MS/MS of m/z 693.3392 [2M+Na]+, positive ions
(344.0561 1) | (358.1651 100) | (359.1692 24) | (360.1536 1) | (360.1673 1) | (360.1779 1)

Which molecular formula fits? C19H21N5O. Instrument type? Bruker timsTOF Pro 2. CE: 20 eV. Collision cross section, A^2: 251.7.
